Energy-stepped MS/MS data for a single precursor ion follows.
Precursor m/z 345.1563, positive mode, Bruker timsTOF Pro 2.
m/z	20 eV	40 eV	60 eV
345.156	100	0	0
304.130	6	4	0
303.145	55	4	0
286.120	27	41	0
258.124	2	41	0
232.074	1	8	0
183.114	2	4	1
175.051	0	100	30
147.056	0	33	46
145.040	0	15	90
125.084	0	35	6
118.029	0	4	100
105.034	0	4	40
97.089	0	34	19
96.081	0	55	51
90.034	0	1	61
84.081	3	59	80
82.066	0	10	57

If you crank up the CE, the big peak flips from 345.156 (C17H21N4O4+) to 118.029 (C7H4NO+).
1. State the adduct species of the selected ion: [M+H]+
2. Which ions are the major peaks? 303.145 C15H19N4O3+; 286.120 C15H16N3O3+; 258.124 C14H16N3O2+; 175.051 C9H7N2O2+; 147.056 C8H7N2O+; 145.040 C8H5N2O+; 118.029 C7H4NO+; 105.034 C7H5O+
3. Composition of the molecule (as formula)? C17H20N4O4
4. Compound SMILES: CC(=O)NC1CCCN(C(=O)COc2ccc(-c3nnco3)cc2)C1
